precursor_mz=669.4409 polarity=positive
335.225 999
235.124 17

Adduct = [2M+H]+
Formula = C18H27FN4O
Smiles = CCN1CCN(c2ccc(C(=O)N3CCC(CN)C3)cc2F)CC1
Name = 1-{1-[4-(4-ethylpiperazin-1-yl)-3-fluorobenzoyl]pyrrolidin-3-yl}methanamine
Instrument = Bruker timsTOF Pro 2
Collision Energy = 20 eV
Ccs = 271.1
